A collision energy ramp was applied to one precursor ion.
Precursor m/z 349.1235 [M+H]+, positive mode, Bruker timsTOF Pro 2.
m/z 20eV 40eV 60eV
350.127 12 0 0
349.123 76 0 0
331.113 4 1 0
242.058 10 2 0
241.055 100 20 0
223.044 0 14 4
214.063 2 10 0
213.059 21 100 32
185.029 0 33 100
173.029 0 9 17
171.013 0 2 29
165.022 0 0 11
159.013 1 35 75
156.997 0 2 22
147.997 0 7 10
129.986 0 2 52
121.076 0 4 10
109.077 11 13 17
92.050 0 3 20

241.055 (C11H11ClFN2O+) is most intense at low collision energy but is overtaken by 185.029 (C8H7ClFN2+) at high collision energy.
Best-fit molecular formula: C17H18ClFN4O. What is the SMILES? Cc1ccc(NC(=O)C2CCCN(c3ncc(Cl)cc3F)C2)nc1.
